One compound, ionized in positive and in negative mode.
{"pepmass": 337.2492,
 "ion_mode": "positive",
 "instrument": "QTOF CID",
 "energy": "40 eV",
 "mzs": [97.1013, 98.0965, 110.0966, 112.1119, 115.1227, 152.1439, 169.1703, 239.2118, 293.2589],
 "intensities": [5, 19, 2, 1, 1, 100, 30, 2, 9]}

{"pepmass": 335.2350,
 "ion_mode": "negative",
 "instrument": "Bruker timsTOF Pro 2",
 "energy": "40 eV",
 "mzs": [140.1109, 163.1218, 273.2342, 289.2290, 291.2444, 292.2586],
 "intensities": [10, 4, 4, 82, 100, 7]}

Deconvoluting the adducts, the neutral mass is 336.2419 from 337.2492 as [M+H]+; 336.2423 from 335.2350 as [M-H]-.
Q: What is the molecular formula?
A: C19H32N2O3
Q: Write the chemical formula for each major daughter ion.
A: from the [M+H]+ precursor, 293.2589 C18H33N2O+; 169.1703 C10H21N2+; 152.1439 C10H18N+; 98.0965 C6H12N+; 97.1013 C7H13+
Q: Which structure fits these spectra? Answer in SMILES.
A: C1CC(CNC(=O)C2(C(=O)O)CCCCCC2)CCN1CC1CC1
